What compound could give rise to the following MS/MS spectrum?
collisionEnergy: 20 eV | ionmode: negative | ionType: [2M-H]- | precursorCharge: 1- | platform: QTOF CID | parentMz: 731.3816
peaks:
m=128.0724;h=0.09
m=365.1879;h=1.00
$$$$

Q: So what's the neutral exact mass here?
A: 366.1943
Q: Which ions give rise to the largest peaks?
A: 365.1879 C22H25N2O3-; 128.0724 C6H10NO2-
Q: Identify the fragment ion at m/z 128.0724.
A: C6H10NO2-
Q: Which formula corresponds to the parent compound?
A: C22H26N2O3
Q: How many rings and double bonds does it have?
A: 11
Q: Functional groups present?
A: carboxylic acid, urea, benzene ring, piperidine
Q: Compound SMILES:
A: O=C(O)C1CCN(C(=O)NCCC(c2ccccc2)c2ccccc2)CC1
